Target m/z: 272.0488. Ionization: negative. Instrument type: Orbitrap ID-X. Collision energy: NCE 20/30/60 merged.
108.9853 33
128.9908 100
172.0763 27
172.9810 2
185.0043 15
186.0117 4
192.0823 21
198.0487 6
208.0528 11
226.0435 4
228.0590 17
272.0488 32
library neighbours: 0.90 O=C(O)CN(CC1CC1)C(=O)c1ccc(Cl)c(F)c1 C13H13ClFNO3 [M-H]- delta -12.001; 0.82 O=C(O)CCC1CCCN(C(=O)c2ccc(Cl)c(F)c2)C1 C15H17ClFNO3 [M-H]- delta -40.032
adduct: [M-H]-
neutral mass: 273.0568
candidate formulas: C10H9F2N3O4 (-0.1 ppm), C7H14Cl2FN5O (+0.5 ppm), C11H13FNO4P (-2.0 ppm), C12H13ClFNO3 (-2.6 ppm); 16 CHNOPSFCl formulas within 5 ppm
formula: C12H13ClFNO3
smiles: CCC(C(=O)O)N(C)C(=O)c1ccc(Cl)c(F)c1
